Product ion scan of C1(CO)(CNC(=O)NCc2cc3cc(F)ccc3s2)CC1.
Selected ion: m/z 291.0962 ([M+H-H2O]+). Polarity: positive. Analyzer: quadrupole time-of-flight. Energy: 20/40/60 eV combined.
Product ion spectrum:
# +++ (30-100%)
165.0175 [C9H6FS+]
# ++ (5-30%)
84.0809 [C5H10N+],145.0112 [C9H5S+],167.0143,291.0967 [C15H16FN2OS+]
# + (0-5%)
67.0544 [C5H7+],101.0388,121.0451,133.0453,139.0872 [C7H11N2O+]
CCS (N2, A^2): 167.6
